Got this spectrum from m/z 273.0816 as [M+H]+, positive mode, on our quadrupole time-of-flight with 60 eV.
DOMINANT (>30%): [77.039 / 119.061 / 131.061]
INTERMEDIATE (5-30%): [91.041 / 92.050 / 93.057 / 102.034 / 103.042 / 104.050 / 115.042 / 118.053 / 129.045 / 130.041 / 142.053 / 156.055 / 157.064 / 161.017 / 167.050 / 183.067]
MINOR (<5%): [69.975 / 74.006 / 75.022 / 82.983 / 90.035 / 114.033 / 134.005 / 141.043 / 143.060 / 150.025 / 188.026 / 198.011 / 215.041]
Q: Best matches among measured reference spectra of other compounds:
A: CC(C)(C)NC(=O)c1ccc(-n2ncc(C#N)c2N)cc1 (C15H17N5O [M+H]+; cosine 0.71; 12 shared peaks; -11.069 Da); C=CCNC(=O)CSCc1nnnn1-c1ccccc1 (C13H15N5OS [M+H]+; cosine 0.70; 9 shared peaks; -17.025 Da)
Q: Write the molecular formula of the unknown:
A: C13H12N4OS
Q: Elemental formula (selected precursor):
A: C13H13N4OS+
Q: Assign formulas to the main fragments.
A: 198.011 C10H4N3S+; 183.067 C10H7N4+; 77.039 C6H5+
Q: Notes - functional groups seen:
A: amide; nitrile; thioether; benzene ring; pyrazole
Q: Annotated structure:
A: CSc1nn(-c2ccccc2)c(NC(C)=O)c1C#N
Q: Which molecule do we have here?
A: N-[4-cyano-3-(methylsulfanyl)-1-phenyl-1H-pyrazol-5-yl]acetamide
